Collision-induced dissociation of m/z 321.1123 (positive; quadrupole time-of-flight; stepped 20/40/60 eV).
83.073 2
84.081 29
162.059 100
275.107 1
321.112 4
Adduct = [M+H]+
Neutral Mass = 320.1042
Formula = C12H20N2O6S
Diagnostic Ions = 84.081 = tetrahydropyridinium (piperidine type)
Smiles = CS(=O)(=O)N1CCCCC1C(=O)N1CCOC(C(=O)O)C1
